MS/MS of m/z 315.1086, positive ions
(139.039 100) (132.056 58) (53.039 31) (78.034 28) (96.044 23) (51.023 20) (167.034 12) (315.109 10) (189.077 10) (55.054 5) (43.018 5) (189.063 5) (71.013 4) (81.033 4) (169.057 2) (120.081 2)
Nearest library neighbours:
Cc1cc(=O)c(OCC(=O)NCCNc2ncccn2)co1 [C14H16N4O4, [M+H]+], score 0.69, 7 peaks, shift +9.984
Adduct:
[M+H]+
Exact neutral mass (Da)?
314.1015
Formulas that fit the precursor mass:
C15H14N4O4 (-0.6 ppm), C10H17F3N4O2S (-3.5 ppm), C14H18O8 (+3.7 ppm), C16H10N8 (-4.8 ppm); 26 CHNOPSFCl formulas within 5 ppm
Formula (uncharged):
C15H14N4O4
Fragmentation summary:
139.039 C7H7O3+, 132.056 C7H6N3+, 53.039 C4H5+
Which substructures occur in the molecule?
amide; pyridine
SMILES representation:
Cc1cc(=O)c(OCC(=O)NCc2nnc3ccccn23)co1
Which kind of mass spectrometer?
Orbitrap ID-X, MSn scans merged into one pseudo-MS2
Energy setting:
stepped or merged NCE 20/30/40/60
